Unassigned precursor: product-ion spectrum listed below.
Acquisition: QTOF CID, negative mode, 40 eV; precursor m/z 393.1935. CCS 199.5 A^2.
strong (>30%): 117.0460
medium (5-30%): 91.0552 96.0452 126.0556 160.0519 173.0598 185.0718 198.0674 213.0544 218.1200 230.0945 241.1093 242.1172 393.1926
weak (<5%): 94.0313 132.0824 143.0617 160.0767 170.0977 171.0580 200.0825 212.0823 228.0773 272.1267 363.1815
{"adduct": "[M-H]-", "formula": "C22H26N4O3", "smiles": "Cc1ncc(C(=O)NCC2(CO)COCC(C)N2Cc2ccccc2)cc1C#N"}
